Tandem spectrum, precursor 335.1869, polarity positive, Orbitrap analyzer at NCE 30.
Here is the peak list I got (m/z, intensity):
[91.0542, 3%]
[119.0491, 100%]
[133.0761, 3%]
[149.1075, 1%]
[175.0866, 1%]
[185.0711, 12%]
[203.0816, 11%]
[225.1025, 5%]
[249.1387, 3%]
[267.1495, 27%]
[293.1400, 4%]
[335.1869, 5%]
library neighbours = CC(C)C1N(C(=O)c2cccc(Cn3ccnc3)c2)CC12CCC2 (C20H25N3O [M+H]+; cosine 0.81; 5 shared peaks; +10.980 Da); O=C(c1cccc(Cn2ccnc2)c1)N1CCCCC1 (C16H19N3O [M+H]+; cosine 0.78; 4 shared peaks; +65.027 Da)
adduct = [M+H]+
formula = C20H22N4O
fragments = 267.1495 C17H19N2O+; 185.0711 C11H9N2O+; 119.0491 C8H7O+
diagnostic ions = 91.0542 = benzyl/tropylium
smiles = CC(C)N(Cc1ccccn1)C(=O)c1cccc(Cn2ccnc2)c1
